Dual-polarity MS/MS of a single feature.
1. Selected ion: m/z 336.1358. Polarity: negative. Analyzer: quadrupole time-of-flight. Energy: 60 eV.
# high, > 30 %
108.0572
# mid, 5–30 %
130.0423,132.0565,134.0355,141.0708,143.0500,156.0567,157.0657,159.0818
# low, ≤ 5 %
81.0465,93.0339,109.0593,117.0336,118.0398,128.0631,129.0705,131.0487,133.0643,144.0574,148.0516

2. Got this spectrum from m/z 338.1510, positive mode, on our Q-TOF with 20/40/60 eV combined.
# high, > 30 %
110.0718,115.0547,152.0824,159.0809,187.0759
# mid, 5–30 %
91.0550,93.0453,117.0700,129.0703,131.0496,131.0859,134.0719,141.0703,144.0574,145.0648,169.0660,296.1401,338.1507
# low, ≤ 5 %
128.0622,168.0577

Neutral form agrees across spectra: 337.1431 from 336.1358 as [M-H]-; 337.1437 from 338.1510 as [M+H]+.
Question: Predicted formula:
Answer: C19H19N3O3
Question: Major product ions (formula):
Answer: from the [M-H]- precursor, 159.0818 C11H11O-, 157.0657 C11H9O-, 141.0708 C11H9-, 130.0423 C7H4N3-, 108.0572 C5H6N3-
Question: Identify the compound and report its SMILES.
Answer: CC(=O)Nc1cccnc1NC(=O)C1CC12CCOc1ccccc12
